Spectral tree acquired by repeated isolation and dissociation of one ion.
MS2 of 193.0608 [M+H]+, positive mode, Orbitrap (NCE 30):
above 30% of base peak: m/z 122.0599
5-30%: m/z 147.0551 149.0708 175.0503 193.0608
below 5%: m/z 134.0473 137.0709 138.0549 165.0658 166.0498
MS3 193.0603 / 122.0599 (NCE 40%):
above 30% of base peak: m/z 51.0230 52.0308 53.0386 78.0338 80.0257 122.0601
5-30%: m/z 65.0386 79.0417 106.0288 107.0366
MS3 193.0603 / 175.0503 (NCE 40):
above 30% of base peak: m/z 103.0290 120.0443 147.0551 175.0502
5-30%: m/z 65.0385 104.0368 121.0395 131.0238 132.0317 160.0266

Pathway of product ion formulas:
C9H9N2O3+, minus H2O gives C9H7N2O2+
So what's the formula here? C9H8N2O3. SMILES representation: COc1ccc2c(C(=O)O)cnn2c1.
